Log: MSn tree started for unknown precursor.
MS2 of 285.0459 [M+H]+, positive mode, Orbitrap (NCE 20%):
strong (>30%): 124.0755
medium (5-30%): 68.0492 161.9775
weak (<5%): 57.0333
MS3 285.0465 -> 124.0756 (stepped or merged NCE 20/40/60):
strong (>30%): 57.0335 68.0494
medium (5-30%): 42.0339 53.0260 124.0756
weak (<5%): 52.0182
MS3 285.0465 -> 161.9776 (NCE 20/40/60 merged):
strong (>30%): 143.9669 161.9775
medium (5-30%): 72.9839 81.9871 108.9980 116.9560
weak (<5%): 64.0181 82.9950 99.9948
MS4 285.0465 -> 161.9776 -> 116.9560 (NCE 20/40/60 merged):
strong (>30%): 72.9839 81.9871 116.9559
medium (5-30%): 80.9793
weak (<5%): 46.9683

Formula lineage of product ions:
C12H14ClN2O2S+ -(C5H4ClNOS)-> C7H10NO+
C12H14ClN2O2S+ -(C7H9NO)-> C5H5ClNOS+ -(CH3NO)-> C4H2ClS+
formula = C12H13ClN2O2S
smiles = CCc1onc(C)c1C[S+]([O-])c1ncccc1Cl
